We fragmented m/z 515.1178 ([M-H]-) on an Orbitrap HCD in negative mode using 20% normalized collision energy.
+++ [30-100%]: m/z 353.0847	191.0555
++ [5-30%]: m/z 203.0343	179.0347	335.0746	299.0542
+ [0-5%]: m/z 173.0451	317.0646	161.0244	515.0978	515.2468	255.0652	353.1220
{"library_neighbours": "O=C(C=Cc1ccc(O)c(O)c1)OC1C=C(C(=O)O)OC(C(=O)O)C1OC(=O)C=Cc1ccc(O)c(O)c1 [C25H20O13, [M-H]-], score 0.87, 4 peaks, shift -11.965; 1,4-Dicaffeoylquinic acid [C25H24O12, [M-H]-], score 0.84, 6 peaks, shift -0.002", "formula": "C25H24O12", "diagnostic_ions": "191.0555 = quinate, 179.0347 = caffeate", "class": "Organooxygen compounds / Alcohols and polyols", "np_class": "Shikimates and Phenylpropanoids / Phenylpropanoids (C6-C3) / Cinnamic acids and derivatives", "smiles": "C1C(O)C(O)C(OC(=O)C=Cc2ccc(O)c(O)c2)CC1(OC(=O)C=Cc1ccc(O)c(O)c1)C(=O)O", "name": "Cynarin", "reported_from": "Echinacea angustifolia, Cynara cardunculus, Echinacea purpurea, Xanthium strumarium and others"}
